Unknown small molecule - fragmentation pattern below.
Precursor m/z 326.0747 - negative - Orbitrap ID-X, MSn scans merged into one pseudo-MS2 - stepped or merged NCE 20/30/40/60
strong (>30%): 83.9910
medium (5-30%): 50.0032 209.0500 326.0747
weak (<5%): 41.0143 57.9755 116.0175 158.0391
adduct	[M-H]-
formula	C12H17N5O2S2
smiles	COCCc1nsc(NC(C)CNC(=O)c2ccsn2)n1
